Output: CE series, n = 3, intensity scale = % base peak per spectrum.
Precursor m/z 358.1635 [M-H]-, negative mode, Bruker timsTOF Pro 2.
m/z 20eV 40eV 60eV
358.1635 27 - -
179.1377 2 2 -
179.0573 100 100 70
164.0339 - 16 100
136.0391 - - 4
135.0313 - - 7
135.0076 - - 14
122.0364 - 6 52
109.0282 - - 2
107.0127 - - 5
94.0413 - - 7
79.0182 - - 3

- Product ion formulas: 179.0573 C7H7N4O2-, 122.0364 C5H4N3O-
- Chemical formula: C16H21N7O3
- What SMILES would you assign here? CC(C)n1nccc1NC(=O)CCn1cnc2c1c(=O)n(C)c(=O)n2C
